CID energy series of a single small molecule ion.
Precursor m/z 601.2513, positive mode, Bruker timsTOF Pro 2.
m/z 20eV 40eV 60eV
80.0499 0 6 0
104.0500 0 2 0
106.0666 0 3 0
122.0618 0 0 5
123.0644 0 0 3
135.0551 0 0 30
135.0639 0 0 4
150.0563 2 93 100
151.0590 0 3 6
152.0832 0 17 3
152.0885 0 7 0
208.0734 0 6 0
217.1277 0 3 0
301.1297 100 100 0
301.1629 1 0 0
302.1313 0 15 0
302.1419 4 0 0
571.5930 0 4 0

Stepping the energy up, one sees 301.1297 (C15H17N4O3+) lose its lead to 150.0563 (C8H8NO2+).
1. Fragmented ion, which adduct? [2M+H]+
2. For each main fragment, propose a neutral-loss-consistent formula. 301.1297 C15H17N4O3+; 152.0832 C7H10N3O+; 150.0563 C8H8NO2+; 135.0551 C7H7N2O+
3. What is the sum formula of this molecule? C15H16N4O3
4. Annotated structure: Cc1ncc(C(=O)NC(Cc2ccncc2)C(=O)O)c(C)n1
